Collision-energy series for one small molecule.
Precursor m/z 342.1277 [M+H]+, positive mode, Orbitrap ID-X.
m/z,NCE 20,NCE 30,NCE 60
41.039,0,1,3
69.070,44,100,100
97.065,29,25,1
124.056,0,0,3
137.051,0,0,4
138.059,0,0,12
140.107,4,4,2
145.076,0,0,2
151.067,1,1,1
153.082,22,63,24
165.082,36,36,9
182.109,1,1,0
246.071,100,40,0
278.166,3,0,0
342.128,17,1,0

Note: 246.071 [C9H13FN3O2S+] is the top peak at low CE, replaced by 69.070 [C5H9+] once the energy is high.
Q: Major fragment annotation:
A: 246.071 C9H13FN3O2S+; 165.082 C9H10FN2+; 153.082 C8H10FN2+; 97.065 C6H9O+; 69.070 C5H9+
Q: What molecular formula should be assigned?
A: C15H20FN3O3S
Q: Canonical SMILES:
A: CN1c2ccc(F)cc2N(CCNC(=O)C2CCCC2)S1(=O)=O
